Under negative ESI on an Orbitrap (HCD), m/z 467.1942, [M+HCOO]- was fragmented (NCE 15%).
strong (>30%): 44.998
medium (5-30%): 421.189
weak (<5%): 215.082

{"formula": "C23H26N4O4", "neutral_losses": "CH2O2 (formic acid from the adduct) to 421.189", "groups": "methoxy, urea, benzene ring", "smiles": "CCOc1ccc(-c2ccc(=O)n(CCNC(=O)Nc3cc(C)ccc3OC)n2)cc1"}
